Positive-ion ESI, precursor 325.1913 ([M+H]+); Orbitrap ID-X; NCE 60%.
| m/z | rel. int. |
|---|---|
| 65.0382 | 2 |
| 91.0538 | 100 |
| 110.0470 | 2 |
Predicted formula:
C20H24N2O2
Characteristic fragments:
91.0538 = benzyl/tropylium
Identify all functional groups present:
amide, benzene ring, pyridine
Structural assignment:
O=C(CCC1CCCC1)Nc1ncccc1OCc1ccccc1
